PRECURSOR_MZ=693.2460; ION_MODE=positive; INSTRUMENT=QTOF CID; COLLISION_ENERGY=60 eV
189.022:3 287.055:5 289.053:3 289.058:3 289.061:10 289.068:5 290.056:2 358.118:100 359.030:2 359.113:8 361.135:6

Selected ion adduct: [2M+Na]+. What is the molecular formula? C16H18FN3O4. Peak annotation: 289.061 C14H10FN2O4+. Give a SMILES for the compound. COC(=O)Nc1cc(NC(=O)C2CC(=O)N(C3CC3)C2)ccc1F.
